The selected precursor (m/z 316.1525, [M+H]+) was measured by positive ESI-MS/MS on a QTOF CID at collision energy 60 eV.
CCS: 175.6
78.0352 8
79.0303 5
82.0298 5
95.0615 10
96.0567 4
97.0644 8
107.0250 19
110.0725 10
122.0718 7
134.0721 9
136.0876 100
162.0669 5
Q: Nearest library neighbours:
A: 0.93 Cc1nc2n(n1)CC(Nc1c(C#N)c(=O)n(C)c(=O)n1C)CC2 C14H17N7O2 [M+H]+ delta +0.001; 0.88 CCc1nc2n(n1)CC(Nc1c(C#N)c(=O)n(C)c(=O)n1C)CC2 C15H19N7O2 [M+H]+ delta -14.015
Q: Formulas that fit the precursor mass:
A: C8H23Cl2N9 (-0.4 ppm), C19H22FNS (-1.5 ppm), C11H26NO7P (+1.7 ppm), C14H17N7O2 (+2.7 ppm), C8H19F2N7O4 (-4.6 ppm); 38 CHNOPSFCl formulas within 10 ppm
Q: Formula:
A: C14H17N7O2
Q: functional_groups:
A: nitrile, pyrimidine
Q: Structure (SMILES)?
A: Cc1nnc2n1CC(Nc1c(C#N)c(=O)n(C)c(=O)n1C)CC2
